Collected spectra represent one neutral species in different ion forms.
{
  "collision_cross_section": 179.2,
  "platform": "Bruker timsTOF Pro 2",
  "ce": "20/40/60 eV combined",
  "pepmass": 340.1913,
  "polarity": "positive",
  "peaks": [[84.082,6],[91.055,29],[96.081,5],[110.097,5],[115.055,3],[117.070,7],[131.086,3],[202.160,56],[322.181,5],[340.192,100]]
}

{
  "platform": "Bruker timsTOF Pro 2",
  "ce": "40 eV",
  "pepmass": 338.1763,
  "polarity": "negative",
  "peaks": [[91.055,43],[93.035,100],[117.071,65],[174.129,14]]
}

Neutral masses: 339.1840 from 340.1913 as [M+H]+; 339.1836 from 338.1763 as [M-H]-.
{"formula": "C21H25NO3", "fragments": "from the [M-H]- precursor, 174.129 C12H16N-; 117.071 C9H9-; 93.035 C6H5O-; 91.055 C7H7-", "smiles": "O=C(O)c1ccccc1OCCN1CCC(Cc2ccccc2)CC1"}
